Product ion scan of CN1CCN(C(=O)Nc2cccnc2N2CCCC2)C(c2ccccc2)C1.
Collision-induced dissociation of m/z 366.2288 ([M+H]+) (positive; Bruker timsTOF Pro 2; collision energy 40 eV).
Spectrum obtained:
MAJOR: 190.098 [C10H12N3O+]. MODERATE: 148.051 [C7H6N3O+] / 136.051 [C6H6N3O+] / 177.140 [C11H17N2+] / 134.097 [C9H12N+] / 203.119 [C12H15N2O+] / 188.082 [C10H10N3O+]. MINOR: 160.113 [C11H14N+].
